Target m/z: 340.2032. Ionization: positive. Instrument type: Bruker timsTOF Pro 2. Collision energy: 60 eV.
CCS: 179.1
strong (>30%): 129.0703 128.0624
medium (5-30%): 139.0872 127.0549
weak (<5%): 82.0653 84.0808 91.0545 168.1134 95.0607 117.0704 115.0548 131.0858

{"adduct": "[M+H]+", "formula": "C20H25N3O2", "smiles": "Cc1noc(C2CCCN(C(=O)CC3CCc4ccccc4C3)C2)n1"}
